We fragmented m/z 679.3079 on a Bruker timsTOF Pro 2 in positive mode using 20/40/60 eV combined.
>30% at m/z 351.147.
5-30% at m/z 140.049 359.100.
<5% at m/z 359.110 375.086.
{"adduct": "[2M+Na]+", "formula": "C19H21FN2O2", "fragments": "140.049 C10H6N+", "groups": "amide, secondary amine, benzene ring, piperidine, aryl fluoride", "smiles": "O=C(Nc1cccc(COc2cccc(F)c2)c1)C1CCNCC1"}
